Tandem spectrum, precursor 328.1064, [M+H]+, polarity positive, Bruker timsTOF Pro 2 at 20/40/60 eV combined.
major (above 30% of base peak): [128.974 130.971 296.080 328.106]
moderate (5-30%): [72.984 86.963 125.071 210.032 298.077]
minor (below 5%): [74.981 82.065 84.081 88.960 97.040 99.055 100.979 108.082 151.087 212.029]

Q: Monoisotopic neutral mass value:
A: 327.0986
Q: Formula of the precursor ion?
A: C14H19ClN3O4+
Q: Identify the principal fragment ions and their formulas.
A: 296.080 C13H15ClN3O3+, 128.974 C5H2ClO2+, 72.984 C3H2Cl+
Q: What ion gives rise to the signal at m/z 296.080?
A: C13H15ClN3O3+
Q: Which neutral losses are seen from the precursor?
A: CH4O (methanol) to 296.080
Q: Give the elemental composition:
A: C14H18ClN3O4
Q: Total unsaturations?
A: 7
Q: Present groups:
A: amide; methoxy; urea; piperidine; furan; aryl chloride
Q: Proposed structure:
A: C1C2NC(=O)N(CCOC)C2CCN1C(=O)c1ccoc1Cl
